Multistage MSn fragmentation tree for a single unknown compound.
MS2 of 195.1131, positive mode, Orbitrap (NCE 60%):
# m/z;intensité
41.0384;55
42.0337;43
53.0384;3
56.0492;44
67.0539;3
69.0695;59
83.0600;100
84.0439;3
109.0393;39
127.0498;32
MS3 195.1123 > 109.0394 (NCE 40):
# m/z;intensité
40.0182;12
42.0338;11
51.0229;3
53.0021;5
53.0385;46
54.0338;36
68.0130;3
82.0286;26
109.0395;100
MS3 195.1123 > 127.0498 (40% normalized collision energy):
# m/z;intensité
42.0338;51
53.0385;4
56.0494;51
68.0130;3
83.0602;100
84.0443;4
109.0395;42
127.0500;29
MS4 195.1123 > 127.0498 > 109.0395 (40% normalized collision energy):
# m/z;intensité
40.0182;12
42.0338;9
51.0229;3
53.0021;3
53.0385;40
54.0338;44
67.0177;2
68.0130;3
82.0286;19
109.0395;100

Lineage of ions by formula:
C10H15N2O2+ -(C5H10O)-> C5H5N2O+
C10H15N2O2+ -(C5H8)-> C5H7N2O2+ -(H2O)-> C5H5N2O+
- Which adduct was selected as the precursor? [M+H]+
- Assigned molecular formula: C10H14N2O2
- Structure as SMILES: Cc1c(C(=O)O)cnn1C1CCCC1
